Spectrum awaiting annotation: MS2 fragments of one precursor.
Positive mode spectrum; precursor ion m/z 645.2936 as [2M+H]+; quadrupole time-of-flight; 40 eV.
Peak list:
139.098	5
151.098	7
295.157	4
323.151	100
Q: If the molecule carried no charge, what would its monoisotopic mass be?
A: 322.1430
Q: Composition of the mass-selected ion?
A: C36H37N8O4+
Q: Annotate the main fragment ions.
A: 323.151 C18H19N4O2+; 295.157 C17H19N4O+; 151.098 C7H11N4+; 139.098 C6H11N4+
Q: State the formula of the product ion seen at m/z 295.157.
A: C17H19N4O+
Q: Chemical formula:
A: C18H18N4O2
Q: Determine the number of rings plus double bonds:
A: 12
Q: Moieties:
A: amide; benzene ring
Q: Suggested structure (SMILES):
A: O=C(COc1ccc2ccccc2c1)NCc1nncn1C1CC1
